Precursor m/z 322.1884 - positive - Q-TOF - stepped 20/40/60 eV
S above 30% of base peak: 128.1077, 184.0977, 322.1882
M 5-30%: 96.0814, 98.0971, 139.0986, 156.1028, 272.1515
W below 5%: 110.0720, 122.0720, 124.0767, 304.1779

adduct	[M+H]+
neutral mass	321.1801
formula	C15H23N5O3
fragments	184.0977 C9H14NO3+; 156.1028 C8H14NO2+; 128.1077 C7H14NO+
groups	amide; lactam; methoxy
smiles	COC1CCCCN(CC(=O)NCc2nncn2C2CC2)C1=O
